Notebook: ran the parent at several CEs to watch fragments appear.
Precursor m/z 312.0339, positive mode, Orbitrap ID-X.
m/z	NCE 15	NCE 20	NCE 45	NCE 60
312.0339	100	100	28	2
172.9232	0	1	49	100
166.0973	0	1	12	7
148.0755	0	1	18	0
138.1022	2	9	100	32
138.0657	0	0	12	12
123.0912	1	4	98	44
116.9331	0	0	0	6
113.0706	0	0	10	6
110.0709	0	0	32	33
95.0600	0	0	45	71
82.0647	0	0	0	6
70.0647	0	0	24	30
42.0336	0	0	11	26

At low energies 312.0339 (C12H15BrN3O2+) dominates the spectrum; 172.9232 (C5H2BrO2+) does so at high energies.
1. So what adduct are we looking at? [M+H]+
2. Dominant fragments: 172.9232 C5H2BrO2+, 166.0973 C8H12N3O+, 138.1022 C7H12N3+, 138.0657 C6H8N3O+, 123.0912 C7H11N2+, 110.0709 C5H8N3+, 95.0600 C5H7N2+
3. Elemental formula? C12H14BrN3O2
4. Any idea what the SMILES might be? CCn1nc(C)c(NC(=O)c2ccc(Br)o2)c1C
